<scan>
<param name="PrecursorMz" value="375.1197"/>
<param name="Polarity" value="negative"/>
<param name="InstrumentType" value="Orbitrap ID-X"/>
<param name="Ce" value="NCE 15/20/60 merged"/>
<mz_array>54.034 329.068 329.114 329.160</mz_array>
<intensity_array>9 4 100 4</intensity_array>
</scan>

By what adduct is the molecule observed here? [M+HCOO]-. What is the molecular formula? C17H18N2O5. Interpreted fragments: 329.114 C17H17N2O5-, 54.034 C3H4N-. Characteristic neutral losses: CH2O2 (formic acid from the adduct) to 329.114. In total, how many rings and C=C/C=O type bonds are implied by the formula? 10. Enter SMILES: Cc1cc(C2(NC(=O)c3cccc(C(=O)O)c3)CCOCC2)on1. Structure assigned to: 3-{[4-(3-methyl-1,2-oxazol-5-yl)oxan-4-yl]carbamoyl}benzoic acid.
